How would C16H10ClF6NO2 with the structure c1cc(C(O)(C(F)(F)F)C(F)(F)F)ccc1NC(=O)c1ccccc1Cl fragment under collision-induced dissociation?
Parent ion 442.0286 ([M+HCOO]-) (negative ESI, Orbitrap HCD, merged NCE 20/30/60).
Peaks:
396.022   100 "C16H9ClF6NO2-"
284.014   16
112.985   11
68.995   23 "CF3-"
